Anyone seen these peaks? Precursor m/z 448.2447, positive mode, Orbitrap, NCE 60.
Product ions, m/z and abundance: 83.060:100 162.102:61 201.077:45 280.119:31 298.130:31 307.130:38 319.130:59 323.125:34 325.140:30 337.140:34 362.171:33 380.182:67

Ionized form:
[M+H]+
MONOISOTOPIC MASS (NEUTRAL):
447.2383
From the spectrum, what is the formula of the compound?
C24H29N7O2
Exercise: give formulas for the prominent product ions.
380.182 C19H22N7O2+; 337.140 C17H17N6O2+; 323.125 C16H15N6O2+; 319.130 C17H15N6O+; 307.130 C16H15N6O+; 201.077 C10H9N4O+; 162.102 C9H12N3+; 83.060 C4H7N2+
How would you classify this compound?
Organoheterocyclic compounds > Diazinanes > Piperazines
Putative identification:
Palbociclib
SMILES:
CC(=O)c1c(C)c2cnc(Nc3ccc(N4CCNCC4)cn3)nc2n(C2CCCC2)c1=O
